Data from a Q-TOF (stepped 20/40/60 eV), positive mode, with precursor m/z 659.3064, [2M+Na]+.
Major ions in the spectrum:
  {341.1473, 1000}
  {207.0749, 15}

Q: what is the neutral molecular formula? C17H22N2O4
Suggested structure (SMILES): COc1ccccc1C(C)N(C)C(=O)CCN1C(=O)CCC1=O
